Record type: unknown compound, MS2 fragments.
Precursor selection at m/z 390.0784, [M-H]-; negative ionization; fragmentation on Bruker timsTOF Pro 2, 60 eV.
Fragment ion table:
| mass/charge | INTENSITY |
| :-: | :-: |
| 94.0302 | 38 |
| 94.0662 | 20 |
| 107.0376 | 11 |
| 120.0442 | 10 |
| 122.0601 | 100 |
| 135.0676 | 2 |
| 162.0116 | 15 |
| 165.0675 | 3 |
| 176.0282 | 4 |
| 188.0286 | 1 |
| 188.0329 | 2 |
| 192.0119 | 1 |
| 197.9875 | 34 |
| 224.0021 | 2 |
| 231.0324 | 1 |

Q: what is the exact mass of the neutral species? 391.0854. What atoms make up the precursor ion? C19H18Cl2N3O2-. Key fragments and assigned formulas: 197.9875 C9H6Cl2N-; 122.0601 C7H8NO-; 94.0302 C5H4NO-. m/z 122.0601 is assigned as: C7H8NO-. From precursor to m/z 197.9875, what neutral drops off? C10H12N2O2. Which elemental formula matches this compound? C19H19Cl2N3O2. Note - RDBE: 11. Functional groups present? amide, benzene ring, pyridine, indole, aryl chloride. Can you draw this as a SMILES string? CCc1cc(C(=O)NCCc2c(C)[nH]c3c(Cl)ccc(Cl)c23)cc(=O)[nH]1. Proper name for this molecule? N-[2-(4,7-dichloro-2-methyl-1H-indol-3-yl)ethyl]-6-ethyl-2-oxo-1,2-dihydropyridine-4-carboxamide.
